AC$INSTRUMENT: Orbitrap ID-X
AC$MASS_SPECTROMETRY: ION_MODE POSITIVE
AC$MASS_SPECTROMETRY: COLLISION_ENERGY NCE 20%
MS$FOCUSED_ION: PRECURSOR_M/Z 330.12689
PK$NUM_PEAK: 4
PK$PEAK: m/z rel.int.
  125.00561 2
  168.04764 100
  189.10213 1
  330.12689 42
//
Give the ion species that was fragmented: [M+H]+. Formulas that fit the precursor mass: C17H19N3O2S (-0.6 ppm), C15H21FNO4P (+1.2 ppm), C12H14F3N7O (-4.8 ppm); 26 CHNOPSFCl formulas within 5 ppm. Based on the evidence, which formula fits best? C17H19N3O2S. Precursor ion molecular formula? C17H20N3O2S+. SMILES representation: n1(CCNC(=O)c2cc(C)cs2)nc(C)c(-c2ccco2)c1C.
